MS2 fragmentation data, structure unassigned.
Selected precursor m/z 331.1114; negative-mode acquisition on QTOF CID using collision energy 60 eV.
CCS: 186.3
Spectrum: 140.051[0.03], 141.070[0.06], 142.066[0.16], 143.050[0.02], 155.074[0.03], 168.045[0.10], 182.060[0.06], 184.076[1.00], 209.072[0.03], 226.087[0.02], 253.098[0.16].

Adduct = [M-H]-
Precursor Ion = C17H19N2O3S-
Formula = C17H20N2O3S
Smiles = Cc1[nH]c(=O)c(C(=O)NC(C)C[S+](C)[O-])cc1-c1ccccc1
